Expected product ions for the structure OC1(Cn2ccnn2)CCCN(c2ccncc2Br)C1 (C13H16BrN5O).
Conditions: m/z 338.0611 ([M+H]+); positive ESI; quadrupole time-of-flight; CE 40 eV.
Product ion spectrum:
high, > 30 %: 121.0767 [C7H9N2+]	184.9717 [C6H6BrN2+]	191.1185 [C11H15N2O+]	198.9871 [C7H8BrN2+]	253.0343 [C11H14BrN2+] | mid, 5–30 %: 79.0425 [C5H5N+]	133.0766 [C8H9N2+]	148.1002 [C9H12N2+]	156.9524 [C5H4BrN+]	157.9602 [C5H5BrN+]	161.1081 [C10H13N2+]	170.9686	172.9717 [C5H6BrN2+]	173.1079 [C11H13N2+]	183.9765 [C7H7BrN+]	210.9872 [C8H8BrN2+]	251.0187 [C11H12BrN2+]	255.0132 [C10H12BrN2O+]	269.0286 [C11H14BrN2O+]
